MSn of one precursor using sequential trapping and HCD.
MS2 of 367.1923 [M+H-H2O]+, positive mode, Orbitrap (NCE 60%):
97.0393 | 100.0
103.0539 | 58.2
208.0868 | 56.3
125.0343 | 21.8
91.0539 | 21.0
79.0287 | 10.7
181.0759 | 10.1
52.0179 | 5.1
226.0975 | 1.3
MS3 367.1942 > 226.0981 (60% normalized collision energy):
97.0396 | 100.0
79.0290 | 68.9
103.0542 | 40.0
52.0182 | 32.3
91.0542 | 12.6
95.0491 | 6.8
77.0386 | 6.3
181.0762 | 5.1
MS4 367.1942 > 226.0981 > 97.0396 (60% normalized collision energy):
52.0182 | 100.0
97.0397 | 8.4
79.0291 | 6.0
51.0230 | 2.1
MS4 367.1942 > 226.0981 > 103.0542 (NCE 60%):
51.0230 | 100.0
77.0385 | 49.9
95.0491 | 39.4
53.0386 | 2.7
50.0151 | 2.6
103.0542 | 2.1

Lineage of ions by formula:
C19H24BN4O3+ -(C6H12BNO2)-> C13H12N3O+ -(C5H5N3O)-> C8H7+
1. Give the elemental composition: C19H25BN4O4
2. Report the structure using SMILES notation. CC(C)CC(NC(=O)C(Cc1ccccc1)NC(=O)c1cnccn1)B(O)O
3. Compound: Bortezomib
